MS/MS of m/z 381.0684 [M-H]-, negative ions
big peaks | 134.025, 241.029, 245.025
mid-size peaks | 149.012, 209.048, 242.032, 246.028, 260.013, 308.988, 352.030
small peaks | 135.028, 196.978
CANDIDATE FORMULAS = C17H19ClN2O4S (+0.7 ppm), C15H21ClF2N2OS2 (+1.3 ppm), C21H13F3N2S (+1.4 ppm), C17H22Cl2F2OS (+5.3 ppm); 193 CHNOPSFCl formulas within 10 ppm
FORMULA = C17H19ClN2O4S
GROUPS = amide, sulfonamide, benzene ring, aryl chloride
NAME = 2-chloro-N-[3-(dimethylsulfamoyl)-4-ethoxyphenyl]benzamide
SMILES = CCOc1ccc(NC(=O)c2ccccc2Cl)cc1S(=O)(=O)N(C)C
INSTRUMENT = Bruker timsTOF Pro 2
COLLISION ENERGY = 40 eV
CCS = 190.5
